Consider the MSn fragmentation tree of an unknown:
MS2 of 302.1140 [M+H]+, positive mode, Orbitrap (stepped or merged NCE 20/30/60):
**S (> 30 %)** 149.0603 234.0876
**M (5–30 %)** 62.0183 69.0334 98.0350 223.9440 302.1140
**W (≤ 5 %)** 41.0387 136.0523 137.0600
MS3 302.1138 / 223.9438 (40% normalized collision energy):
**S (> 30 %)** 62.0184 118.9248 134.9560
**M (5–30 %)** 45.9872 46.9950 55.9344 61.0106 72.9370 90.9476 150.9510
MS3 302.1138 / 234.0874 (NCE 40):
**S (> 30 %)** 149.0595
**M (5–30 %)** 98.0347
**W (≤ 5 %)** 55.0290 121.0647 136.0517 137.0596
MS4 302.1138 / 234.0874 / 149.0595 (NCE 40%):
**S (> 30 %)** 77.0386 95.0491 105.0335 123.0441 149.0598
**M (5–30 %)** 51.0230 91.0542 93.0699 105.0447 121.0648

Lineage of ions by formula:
C15H16N3O4+, minus C4H4O gives C11H12N3O3+, minus C2H3N3O gives C9H9O2+
What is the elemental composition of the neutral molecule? C15H15N3O4. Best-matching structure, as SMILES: O=C(Nc1nnc(Cc2ccc3c(c2)OCCO3)o1)C1CC1.
